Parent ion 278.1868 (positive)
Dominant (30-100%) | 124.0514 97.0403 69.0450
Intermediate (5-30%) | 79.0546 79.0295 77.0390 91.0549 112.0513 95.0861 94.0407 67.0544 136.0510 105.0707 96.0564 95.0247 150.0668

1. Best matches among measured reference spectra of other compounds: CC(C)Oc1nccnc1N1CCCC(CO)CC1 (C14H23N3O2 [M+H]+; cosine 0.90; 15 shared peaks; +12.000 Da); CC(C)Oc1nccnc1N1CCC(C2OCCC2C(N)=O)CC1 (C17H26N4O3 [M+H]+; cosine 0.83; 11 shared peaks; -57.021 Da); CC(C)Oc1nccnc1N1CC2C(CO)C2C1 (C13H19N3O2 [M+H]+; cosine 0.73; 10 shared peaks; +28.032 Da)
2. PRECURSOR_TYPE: [M+H]+
3. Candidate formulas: C8H23N9S (-0.7 ppm), C15H23N3O2 (+1.8 ppm), C12H24FN3O3 (-2.3 ppm), C14H28ClNO2 (-4.8 ppm), C8H20FN9O (+7.4 ppm); 7 CHNOPSFCl formulas within 10 ppm
4. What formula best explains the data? C15H23N3O2
5. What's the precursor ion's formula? C15H24N3O2+
6. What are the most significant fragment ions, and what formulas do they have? 124.0514 C5H6N3O+; 97.0403 C4H5N2O+; 69.0450 C3H5N2+
7. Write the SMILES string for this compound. C(C)COc1nccnc1N1CC2CCC(O)CC2C1
8. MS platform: Bruker timsTOF Pro 2
9. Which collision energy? 60 eV
10. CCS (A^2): 167.5
